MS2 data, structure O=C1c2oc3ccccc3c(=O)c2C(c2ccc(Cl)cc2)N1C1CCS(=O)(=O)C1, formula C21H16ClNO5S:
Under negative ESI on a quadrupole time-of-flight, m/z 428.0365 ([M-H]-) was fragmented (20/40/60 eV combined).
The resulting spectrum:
<5%: 135.9959,267.0214 | 5-30%: 145.0292,282.0328,428.0355 | >30%: 310.0277
